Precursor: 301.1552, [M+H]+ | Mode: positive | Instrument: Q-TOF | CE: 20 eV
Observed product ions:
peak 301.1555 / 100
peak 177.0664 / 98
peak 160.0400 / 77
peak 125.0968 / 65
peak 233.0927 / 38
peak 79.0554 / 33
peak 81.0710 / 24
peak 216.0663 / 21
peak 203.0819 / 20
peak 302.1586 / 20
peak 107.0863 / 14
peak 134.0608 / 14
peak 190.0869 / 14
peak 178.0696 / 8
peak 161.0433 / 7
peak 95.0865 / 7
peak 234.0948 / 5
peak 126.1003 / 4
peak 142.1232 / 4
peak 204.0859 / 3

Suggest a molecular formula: C17H20N2O3. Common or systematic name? 5-hydroxy-N-{5-oxaspiro[3.5]nonan-8-yl}-1H-indole-2-carboxamide. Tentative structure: O=C(NC1CCOC2(CCC2)C1)c1cc2cc(O)ccc2[nH]1.
